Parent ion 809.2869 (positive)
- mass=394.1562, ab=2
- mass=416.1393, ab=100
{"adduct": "[2M+Na]+", "formula": "C22H20FN3O3", "rdbe": "14", "instrument": "Bruker timsTOF Pro 2", "collision_energy": "60 eV", "ccs": "264.9"}
